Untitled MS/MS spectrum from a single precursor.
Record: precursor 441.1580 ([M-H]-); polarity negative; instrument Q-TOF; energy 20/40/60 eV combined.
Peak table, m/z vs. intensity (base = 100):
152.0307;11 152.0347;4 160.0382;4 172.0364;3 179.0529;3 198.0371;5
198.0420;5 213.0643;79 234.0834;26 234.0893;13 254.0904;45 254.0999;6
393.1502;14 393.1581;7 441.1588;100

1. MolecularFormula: C20H25F3N4O2S
2. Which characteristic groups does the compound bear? amide; thioether; pyridine; pyrazole; trifluoromethyl
3. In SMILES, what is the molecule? N(CC1(SC)CCOCC1)C(=O)Cc1c(C)nn(-c2ccc(C(F)(F)F)cn2)c1C
